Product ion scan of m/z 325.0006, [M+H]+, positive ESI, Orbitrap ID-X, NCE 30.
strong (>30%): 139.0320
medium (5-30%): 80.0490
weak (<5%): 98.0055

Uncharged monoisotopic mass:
323.9932
Chemical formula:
C13H13BrN2OS
Fragment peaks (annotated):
139.0320 C6H7N2S+
Elucidated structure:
Cc1cc(Br)ccc1OCCSc1ncccn1
